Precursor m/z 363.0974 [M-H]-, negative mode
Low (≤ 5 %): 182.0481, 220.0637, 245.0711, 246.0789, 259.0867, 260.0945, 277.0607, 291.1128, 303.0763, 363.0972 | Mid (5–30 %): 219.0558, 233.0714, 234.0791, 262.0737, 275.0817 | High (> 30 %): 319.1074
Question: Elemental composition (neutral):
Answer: C20H16N2O5
Question: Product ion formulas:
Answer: 319.1074 C19H15N2O3-; 233.0714 C15H9N2O-; 219.0558 C14H7N2O-
Question: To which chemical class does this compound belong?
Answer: Alkaloids and derivatives / Camptothecins
Question: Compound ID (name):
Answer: 10-Hydroxycamptothecin
Question: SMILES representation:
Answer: CCC1(O)C(=O)OCc2c1cc1n(c2=O)Cc2cc3c(O)cccc3nc2-1
Question: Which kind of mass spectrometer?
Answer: Orbitrap ID-X, MSn scans merged into one pseudo-MS2
Question: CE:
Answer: merged NCE 15/20/40/60
